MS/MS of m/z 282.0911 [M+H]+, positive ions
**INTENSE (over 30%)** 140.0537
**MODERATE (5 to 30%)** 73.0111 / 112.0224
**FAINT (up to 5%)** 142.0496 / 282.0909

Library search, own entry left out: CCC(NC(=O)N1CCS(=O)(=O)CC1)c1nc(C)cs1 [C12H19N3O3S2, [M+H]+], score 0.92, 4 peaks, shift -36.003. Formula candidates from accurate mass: C12H12F5NO (-0.3 ppm), C12H15N3O3S (+1.5 ppm), C9H16FN3O4S (-2.6 ppm), C12H18ClF2NS (+7.7 ppm); 32 CHNOPSFCl formulas within 10 ppm. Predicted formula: C12H15N3O3S. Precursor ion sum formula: C12H16N3O3S+. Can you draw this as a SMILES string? CCC(NC(=O)c1cc(OC)no1)c1ncc(C)s1. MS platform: Bruker timsTOF Pro 2. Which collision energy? stepped 20/40/60 eV. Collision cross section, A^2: 163.5.
